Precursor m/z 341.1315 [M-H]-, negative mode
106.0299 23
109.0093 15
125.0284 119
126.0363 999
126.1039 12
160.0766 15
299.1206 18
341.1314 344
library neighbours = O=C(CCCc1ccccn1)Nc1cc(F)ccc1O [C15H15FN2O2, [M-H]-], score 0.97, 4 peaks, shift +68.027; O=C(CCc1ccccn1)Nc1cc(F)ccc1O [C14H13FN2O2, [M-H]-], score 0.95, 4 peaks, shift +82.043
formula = C19H19FN2O3
precursor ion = C19H18FN2O3-
fragments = 126.0363 C6H5FNO-; 125.0284 C6H4FNO-
groups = amide, phenol, benzene ring, aryl fluoride
smiles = CC(=O)N1CC(CCC(=O)Nc2cc(F)ccc2O)c2ccccc21
name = 3-(1-acetyl-2,3-dihydro-1H-indol-3-yl)-N-(5-fluoro-2-hydroxyphenyl)propanamide
instrument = Bruker timsTOF Pro 2
collision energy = 20/40/60 eV combined
ccs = 178.1
